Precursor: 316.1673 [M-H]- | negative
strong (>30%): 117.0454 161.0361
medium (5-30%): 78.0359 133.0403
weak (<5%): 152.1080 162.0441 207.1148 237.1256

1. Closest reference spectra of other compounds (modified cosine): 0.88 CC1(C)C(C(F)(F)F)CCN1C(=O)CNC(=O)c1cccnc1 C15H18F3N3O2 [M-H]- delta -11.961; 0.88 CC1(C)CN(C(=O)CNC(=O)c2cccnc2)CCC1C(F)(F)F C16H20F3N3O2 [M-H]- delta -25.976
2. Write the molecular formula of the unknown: C17H23N3O3
3. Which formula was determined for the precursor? C17H22N3O3-
4. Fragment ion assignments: 161.0361 C8H5N2O2-; 152.1080 C9H14NO-; 133.0403 C7H5N2O-; 117.0454 C7H5N2-; 78.0359 C5H4N-
5. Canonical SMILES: O=C(NCC(=O)N1CCCC1C1CCOCC1)c1cccnc1
6. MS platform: Bruker timsTOF Pro 2
7. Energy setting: 40 eV
8. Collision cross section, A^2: 177.7
